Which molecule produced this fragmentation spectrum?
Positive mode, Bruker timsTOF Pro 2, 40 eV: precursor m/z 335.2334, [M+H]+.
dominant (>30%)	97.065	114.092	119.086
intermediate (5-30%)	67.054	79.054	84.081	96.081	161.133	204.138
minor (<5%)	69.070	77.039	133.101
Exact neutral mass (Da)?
334.2256
Any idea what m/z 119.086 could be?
C9H11+
Diagnostic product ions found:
77.039 = phenyl
Molecular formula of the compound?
C19H30N2O3
Annotated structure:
CCc1ccc(C(C)(C)CNC(=O)NCC2(O)CCOCC2)cc1
